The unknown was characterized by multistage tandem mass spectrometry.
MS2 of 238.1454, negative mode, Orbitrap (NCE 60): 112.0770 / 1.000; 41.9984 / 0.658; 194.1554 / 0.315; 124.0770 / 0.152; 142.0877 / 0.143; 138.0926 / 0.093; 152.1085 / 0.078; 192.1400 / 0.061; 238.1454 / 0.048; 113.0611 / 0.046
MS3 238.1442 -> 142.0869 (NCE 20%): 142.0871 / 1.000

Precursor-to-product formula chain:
C13H20NO3- -(C6H8O)-> C7H12NO2-
Q: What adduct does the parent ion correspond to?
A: [M-H]-
Q: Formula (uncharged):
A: C13H21NO3
Q: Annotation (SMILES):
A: O=C(O)C1CCC(NC(=O)C2CCCC2)CC1
